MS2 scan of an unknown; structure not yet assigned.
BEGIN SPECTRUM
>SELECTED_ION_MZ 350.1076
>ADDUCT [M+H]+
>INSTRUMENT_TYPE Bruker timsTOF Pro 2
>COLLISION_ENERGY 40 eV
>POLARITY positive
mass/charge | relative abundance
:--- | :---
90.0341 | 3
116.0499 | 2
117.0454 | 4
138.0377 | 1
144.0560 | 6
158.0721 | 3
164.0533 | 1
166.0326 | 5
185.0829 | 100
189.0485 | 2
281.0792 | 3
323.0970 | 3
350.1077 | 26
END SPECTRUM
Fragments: 144.0560 C8H6N3+
Formula: C18H15N5OS
Rdbe: 14
Groups: benzene ring, thiophene, pyrimidine
Smiles: Cc1nc(Oc2ccc(-n3cncn3)cc2)c2c3c(sc2n1)CCC3
